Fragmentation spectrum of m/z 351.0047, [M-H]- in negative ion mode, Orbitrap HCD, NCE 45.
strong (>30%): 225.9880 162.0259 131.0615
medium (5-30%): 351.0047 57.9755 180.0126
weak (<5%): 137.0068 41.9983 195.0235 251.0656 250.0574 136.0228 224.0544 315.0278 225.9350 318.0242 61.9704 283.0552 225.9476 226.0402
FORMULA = C15H13ClN2O2S2
FRAGMENTS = 225.9880 C8H6N2O2S2-; 180.0126 C8H6NO2S-; 162.0259 C8H6N2S-; 131.0615 C8H7N2-; 57.9755 CNS-
SMILES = Cc1ccc2c(c1)NC(SCc1ccccc1Cl)=NS2(=O)=O
